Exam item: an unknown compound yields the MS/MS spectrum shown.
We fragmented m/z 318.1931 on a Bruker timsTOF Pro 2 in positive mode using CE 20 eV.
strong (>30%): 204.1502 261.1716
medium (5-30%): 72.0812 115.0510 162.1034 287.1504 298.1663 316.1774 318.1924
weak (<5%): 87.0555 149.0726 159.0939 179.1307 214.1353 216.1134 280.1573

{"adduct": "[M+H]+", "formula": "C16H23N5O2", "smiles": "c1cc(NC(=O)CNC(=O)NC)cc2c1ccn2CCN(C)C"}
